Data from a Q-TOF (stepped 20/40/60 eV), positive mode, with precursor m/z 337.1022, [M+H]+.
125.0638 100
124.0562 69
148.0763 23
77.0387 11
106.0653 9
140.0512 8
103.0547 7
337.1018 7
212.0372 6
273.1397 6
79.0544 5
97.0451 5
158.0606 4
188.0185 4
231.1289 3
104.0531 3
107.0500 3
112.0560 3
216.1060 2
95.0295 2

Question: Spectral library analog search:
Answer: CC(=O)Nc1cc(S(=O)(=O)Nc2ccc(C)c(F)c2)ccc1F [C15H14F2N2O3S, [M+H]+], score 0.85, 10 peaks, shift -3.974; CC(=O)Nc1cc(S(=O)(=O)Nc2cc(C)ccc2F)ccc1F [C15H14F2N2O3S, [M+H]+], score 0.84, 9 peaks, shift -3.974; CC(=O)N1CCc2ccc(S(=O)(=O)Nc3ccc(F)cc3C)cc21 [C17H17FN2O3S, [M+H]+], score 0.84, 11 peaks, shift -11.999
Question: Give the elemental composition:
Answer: C16H17FN2O3S
Question: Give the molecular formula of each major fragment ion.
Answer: 212.0372 C9H10NO3S+; 188.0185 C7H7FNO2S+; 124.0562 C7H7FN+; 106.0653 C7H8N+; 97.0451 C6H6F+; 77.0387 C6H5+
Question: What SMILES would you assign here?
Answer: CC(=O)Nc1cc(S(=O)(=O)Nc2ccc(C)c(F)c2)ccc1C
